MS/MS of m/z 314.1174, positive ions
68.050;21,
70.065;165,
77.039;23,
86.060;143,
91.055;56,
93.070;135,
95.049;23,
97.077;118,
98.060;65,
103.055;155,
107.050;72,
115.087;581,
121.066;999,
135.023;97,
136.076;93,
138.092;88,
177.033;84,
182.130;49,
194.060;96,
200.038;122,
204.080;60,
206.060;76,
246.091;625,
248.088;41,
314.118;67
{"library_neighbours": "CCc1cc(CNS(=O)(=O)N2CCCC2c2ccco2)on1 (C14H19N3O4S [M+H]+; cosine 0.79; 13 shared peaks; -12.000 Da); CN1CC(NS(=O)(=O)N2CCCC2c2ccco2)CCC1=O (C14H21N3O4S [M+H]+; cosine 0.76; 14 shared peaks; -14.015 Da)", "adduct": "[M+H]+", "candidate_formulas": "C13H19N3O4S (+1.6 ppm), C10H17F6NO3 (-3.6 ppm), C18H16FNO3 (-4.1 ppm), C10H17F2N3O6 (+5.1 ppm), C11H22ClFN3O2P (-6.7 ppm); 47 CHNOPSFCl formulas within 10 ppm", "formula": "C13H19N3O4S", "fragments": "246.091 C9H16N3O3S+, 200.038 C8H10NO3S+, 121.066 C8H9O+, 115.087 C5H11N2O+, 103.055 C8H7+, 93.070 C7H9+, 86.060 C4H8NO+, 70.065 C4H8N+", "diagnostic_ions": "70.065 = pyrrolinium (proline/pyrrolidine immonium)", "rdbe": "6", "groups": "lactam, sulfonamide, pyrrolidine, furan", "smiles": "O=C1CCN(S(=O)(=O)N2CCCC2c2ccco2)CCN1", "instrument": "Bruker timsTOF Pro 2", "collision_energy": "20 eV", "ccs": "161.9"}
